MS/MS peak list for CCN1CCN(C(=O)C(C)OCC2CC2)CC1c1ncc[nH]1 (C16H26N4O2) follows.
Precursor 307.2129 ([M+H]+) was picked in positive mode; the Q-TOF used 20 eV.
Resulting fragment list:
69.0447 [3] (C3H5N2+)
111.0919 [3] (C6H11N2+)
112.0994 [2] (C6H12N2+)
113.1077 [3] (C6H13N2+)
123.0919 [3] (C7H11N2+)
166.1468 [2] (C10H18N2+)
167.1188 [5] (C9H15N2O+)
184.1214 [8] (C9H16N2O2+)
185.1292 [34] (C9H17N2O2+)
239.1760 [100] (C13H23N2O2+)
253.1656 [3] (C12H21N4O2+)
307.2136 [26] (C16H27N4O2+)
